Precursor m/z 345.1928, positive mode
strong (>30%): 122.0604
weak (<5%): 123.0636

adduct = [M+H]+
neutral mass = 344.1848
formula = C18H24N4O3
fragments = 122.0604 C7H8NO+
rdbe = 9
smiles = Cc1c(C(=O)NCC2CC(c3nc(C4CC4)no3)CC2O)ccn1C
instrument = Bruker timsTOF Pro 2
collision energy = 20/40/60 eV combined
ccs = 191.5
